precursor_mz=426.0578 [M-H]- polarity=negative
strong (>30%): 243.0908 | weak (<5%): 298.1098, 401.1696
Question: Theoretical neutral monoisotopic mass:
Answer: 427.0644
Question: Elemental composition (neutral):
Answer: C19H18BrN5O2
Question: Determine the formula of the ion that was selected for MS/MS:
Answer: C19H17BrN5O2-
Question: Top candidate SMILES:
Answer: c1cc(Br)ccc1N1CC(C(=O)NCCc2nnc3ccccn23)CC1=O
Question: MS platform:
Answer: Bruker timsTOF Pro 2
Question: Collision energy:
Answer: 20 eV
Question: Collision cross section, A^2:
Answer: 204.1
